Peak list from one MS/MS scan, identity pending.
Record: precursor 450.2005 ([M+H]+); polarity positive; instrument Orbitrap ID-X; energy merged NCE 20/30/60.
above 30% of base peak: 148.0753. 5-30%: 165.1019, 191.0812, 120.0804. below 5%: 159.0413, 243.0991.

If [M+H]+ is correct, the neutral compound is 450.2005 - 1.0073 = 449.1932 Da.
My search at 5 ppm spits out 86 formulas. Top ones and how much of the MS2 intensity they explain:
C18H24FN9O4 -0.7 ppm, 100%
C23H26F3N3O3 +1.3 ppm, 100%
C21H23N9O3 +1.9 ppm, 100%
Both C23H26F3N3O3 and C21H23N9O3 account for the product ions equally. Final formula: C23H26F3N3O3 (+1.3 ppm, RDBE 11).
Fragment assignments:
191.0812 C10H11N2O2+, loss of C13H16F3NO
165.1019 C9H13N2O+, loss of C14H14F3NO2
148.0753 C9H10NO+, loss of C14H17F3N2O2
120.0804 C8H10N+, loss of C15H17F3N2O3
Note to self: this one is O=C(NCc1cc2c([nH]c1=O)CCC2)NC(c1cccc(C(F)(F)F)c1)C1CCOCC1, C23H26F3N3O3.
